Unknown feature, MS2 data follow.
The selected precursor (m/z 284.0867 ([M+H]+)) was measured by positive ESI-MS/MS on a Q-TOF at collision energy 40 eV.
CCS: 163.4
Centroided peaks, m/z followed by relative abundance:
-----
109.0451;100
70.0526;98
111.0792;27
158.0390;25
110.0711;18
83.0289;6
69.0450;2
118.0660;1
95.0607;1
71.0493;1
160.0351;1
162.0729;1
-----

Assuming [M+H]+, what neutral mass results? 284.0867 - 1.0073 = 283.0794 Da.
Mass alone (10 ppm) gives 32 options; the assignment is C12H14FN3O2S, error +1.2 ppm, RDBE 7.
Top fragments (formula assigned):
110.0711 C5H8N3+, loss of C7H7FO2S
109.0451 C7H6F+, loss of C5H9N3O2S; fluorobenzyl
Bond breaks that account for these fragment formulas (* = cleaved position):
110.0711 *Nc1c(C)n[nH]c1C
109.0451 *Cc1ccc(F)cc1
ID: Cc1n[nH]c(C)c1NS(=O)(=O)Cc1ccc(F)cc1  FORMULA: C12H14FN3O2S
